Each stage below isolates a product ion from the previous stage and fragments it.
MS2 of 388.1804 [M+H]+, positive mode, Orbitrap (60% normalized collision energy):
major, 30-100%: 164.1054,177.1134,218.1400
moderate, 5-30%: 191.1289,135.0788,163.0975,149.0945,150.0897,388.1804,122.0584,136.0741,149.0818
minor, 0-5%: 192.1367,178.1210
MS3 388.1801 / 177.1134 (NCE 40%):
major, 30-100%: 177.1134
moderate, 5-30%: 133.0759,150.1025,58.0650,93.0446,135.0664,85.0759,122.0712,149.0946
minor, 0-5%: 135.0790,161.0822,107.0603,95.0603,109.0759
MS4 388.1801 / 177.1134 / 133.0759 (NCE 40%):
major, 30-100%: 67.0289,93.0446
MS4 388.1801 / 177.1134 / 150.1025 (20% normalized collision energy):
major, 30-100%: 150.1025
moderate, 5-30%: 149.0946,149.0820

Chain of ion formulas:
C19H26N5O2S+, minus C10H13NO2S gives C9H13N4+, minus CH4N2 gives C8H9N2+
C19H26N5O2S+, minus C10H13NO2S gives C9H13N4+, minus CHN gives C8H12N3+
formula: C19H25N5O2S
smiles: Cc1ccc(S(=O)(=O)N2CCN(C3=CC4=NC(C)CN4C=N3)CC2)cc1C
name: 1-(3,4-DIMETHYLBENZENESULFONYL)-4-{2-METHYL-2H,3H-IMIDAZO[1,2-C]PYRIMIDIN-7-YL}PIPERAZINE
